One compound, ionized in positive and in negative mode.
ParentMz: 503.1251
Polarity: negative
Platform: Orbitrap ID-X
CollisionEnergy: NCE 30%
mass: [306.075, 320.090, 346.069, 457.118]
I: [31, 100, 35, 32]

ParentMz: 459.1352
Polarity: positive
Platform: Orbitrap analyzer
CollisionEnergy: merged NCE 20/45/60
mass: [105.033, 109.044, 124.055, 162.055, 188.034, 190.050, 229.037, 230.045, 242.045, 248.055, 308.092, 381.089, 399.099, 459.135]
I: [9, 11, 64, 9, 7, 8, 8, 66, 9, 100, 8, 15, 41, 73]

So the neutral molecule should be 458.1269 from 503.1251 as [M+HCOO]-; 458.1279 from 459.1352 as [M+H]+.
Elemental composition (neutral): C26H19FN2O5. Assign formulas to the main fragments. from the [M+H]+ precursor, 381.089 C20H14FN2O5+; 230.045 C12H8NO4+; 124.055 C7H7FN+; 109.044 C7H6F+; 105.033 C7H5O+. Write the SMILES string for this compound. O=C(Cn1cc(C(=O)c2ccccc2)c(=O)c2cc3c(cc21)OCCO3)Nc1ccc(F)cc1.
